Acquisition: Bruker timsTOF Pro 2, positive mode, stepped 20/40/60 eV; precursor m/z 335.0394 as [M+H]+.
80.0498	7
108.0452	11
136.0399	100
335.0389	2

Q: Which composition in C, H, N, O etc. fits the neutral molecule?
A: C15H15BrN2O2
Q: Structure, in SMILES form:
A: Cc1cc(N(C)C(=O)c2ccc(C)[nH]c2=O)ccc1Br
